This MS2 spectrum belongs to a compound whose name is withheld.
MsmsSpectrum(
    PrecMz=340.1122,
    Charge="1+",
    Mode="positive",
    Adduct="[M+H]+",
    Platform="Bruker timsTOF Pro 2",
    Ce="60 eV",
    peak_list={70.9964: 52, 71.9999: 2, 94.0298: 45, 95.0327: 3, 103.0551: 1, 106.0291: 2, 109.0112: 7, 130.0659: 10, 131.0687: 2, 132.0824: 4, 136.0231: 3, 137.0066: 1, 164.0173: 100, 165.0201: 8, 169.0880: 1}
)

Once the [M+H]+ adduct is accounted for, M = 340.1122 - 1.0073 = 339.1049 Da.
74 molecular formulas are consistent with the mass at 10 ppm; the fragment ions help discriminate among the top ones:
C11H17N9S2 +0.3 ppm, 95%
C15H18FN3O3S -1.1 ppm, 100%
C9H19FN7O2PS +2.0 ppm, 100%
C18H17N3O2S +2.3 ppm, 99%
Candidate C18H17N3O2S preferred (+2.3 ppm, RDBE 12); candidates such as C15H18FN3O3S achieve the same coverage only with more heteroatom kinds.
Reading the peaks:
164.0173 C8H6NOS+, loss of C10H12N2O
132.0824 C9H10N+, loss of C9H8N2O2S
130.0659 C9H8N+, loss of C9H10N2O2S
94.0298 C5H4NO+, loss of C13H14N2OS
Pieces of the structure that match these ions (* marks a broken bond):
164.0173 *Cc1csc(-c2ccoc2)n1
132.0824 *C1c2ccccc2CCN1*
130.0659 *C1c2ccccc2CCN1*
Answer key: 2-{[2-(furan-3-yl)-1,3-thiazol-4-yl]methyl}-1,2,3,4-tetrahydroisoquinoline-1-carboxamide (C18H17N3O2S); SMILES NC(=O)C1c2ccccc2CCN1Cc1csc(-c2ccoc2)n1
